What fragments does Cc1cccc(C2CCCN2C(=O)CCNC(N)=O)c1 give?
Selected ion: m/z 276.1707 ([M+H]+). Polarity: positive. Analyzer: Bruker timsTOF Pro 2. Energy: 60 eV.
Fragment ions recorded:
Dominant, above 30% of base peak: [105.071 [C8H9+] 115.055 [C9H7+] 129.070 [C10H9+] 130.078 [C10H10+]]
Intermediate, 5-30%: [77.039 [C6H5+] 79.054 [C6H7+] 91.055 [C7H7+] 103.055 [C8H7+] 117.070 [C9H9+] 127.055 [C10H7+] 128.063 [C10H8+] 143.086 [C11H11+] 145.102 [C11H13+]]
Minor, below 5%: [119.086 [C9H11+]]
